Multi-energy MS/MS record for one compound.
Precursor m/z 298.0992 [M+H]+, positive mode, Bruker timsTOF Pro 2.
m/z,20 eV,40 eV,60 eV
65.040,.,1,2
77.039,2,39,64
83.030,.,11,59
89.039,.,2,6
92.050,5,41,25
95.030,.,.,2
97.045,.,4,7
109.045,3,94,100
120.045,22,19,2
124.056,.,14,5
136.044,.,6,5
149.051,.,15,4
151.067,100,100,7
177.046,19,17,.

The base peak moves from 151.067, C8H8FN2+, at the lowest energy to 109.045, C7H6F+, at the highest.
Q: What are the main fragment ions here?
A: 177.046 C9H6FN2O+, 151.067 C8H8FN2+, 149.051 C8H6FN2+, 120.045 C7H6NO+, 109.045 C7H6F+, 92.050 C6H6N+
Q: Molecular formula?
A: C16H12FN3O2
Q: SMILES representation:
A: Cc1ccc(-c2noc(C(=O)Nc3ccccc3)n2)cc1F
